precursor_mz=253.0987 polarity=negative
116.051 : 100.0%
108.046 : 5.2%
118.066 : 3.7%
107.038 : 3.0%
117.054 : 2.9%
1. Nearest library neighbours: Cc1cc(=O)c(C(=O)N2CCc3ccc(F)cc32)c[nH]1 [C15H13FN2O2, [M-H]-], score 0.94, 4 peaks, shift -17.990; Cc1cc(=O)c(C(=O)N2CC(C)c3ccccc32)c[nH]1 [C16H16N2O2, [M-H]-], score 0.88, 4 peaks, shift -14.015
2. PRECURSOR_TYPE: [M-H]-
3. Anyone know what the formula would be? C15H14N2O2
4. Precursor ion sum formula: C15H13N2O2-
5. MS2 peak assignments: 118.066 C8H8N-, 116.051 C8H6N-, 108.046 C6H6NO-, 107.038 C6H5NO-
6. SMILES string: Cc1cc(=O)c(C(=O)N2CCc3ccccc32)c[nH]1
7. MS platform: Bruker timsTOF Pro 2
8. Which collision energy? 60 eV
9. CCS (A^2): 159.8
